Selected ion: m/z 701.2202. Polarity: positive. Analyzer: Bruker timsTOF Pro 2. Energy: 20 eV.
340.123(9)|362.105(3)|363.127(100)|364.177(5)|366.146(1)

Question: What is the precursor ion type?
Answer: [2M+Na]+
Question: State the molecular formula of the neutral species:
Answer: C16H21NO5S
